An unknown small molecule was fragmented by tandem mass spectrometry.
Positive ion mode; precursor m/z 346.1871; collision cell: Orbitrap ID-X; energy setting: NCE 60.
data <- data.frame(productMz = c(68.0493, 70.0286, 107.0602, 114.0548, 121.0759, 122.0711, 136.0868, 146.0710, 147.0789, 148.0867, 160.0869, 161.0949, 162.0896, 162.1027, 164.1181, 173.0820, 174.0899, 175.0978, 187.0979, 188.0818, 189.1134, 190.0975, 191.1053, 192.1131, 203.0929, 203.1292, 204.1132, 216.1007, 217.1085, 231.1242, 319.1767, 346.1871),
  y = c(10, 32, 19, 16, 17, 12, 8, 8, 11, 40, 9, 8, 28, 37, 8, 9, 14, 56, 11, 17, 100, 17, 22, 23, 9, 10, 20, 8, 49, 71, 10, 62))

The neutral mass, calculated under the [M+H]+ assumption, is 346.1871 - 1.0073 = 345.1798 Da.
Against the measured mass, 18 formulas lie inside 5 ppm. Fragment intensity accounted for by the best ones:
C15H25F2N5S -0.1 ppm, 56%
C17H23N5O3 -0.8 ppm, 100%
C12H24ClN9O +1.7 ppm, 58%
C11H24N9O2P +2.2 ppm, 88%
Fragment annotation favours C17H23N5O3, with a -0.8 ppm error and RDBE of 9.
Reading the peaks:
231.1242 C12H15N4O+, loss of C5H9NO2
217.1085 C11H13N4O+, loss of C6H11NO2
189.1134 C10H13N4+, loss of C7H11NO3
175.0978 C9H11N4+, loss of C8H13NO3
148.0867 C8H10N3+, loss of C9H14N2O3
The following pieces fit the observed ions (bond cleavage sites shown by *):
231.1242 *C1CN(c2cc(C)nc3cc(C)nn23)CCO1
148.0867 *c1cc(C)nc2cc(C)nn12
Annotation: Cc1cc(N2CCOC(C(=O)N3CCOCC3)C2)n2nc(C)cc2n1, C17H23N5O3
